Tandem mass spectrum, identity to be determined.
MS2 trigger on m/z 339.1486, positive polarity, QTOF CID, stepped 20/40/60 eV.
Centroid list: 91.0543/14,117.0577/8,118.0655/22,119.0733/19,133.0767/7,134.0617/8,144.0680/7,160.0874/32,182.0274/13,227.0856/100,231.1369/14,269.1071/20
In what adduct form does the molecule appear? [M+H]+
MONOISOTOPIC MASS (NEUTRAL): 338.1413
Any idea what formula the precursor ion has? C15H23N4O3S+
Determine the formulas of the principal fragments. 269.1071 C11H17N4O2S+; 227.0856 C10H15N2O2S+; 182.0274 C8H8NO2S+; 160.0874 C9H10N3+; 119.0733 C8H9N+; 118.0655 C8H8N+; 117.0577 C8H7N+; 91.0543 C7H7+
Suggest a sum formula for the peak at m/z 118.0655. C8H8N+
To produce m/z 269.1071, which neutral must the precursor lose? C4H6O
Top-ranked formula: C15H22N4O3S
Sum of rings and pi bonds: 7
Substructures: aniline nitrogen; sulfonamide; benzene ring
Structure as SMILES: CCCc1nc(CNc2ccc(C)c(S(=O)(=O)N(C)C)c2)no1
